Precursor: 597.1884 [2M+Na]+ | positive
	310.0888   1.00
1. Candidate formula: C11H12F3N5O
2. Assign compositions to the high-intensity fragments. 310.0888 C11H12F3N5NaO+
3. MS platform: Bruker timsTOF Pro 2
4. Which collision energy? stepped 20/40/60 eV
5. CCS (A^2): 221.4
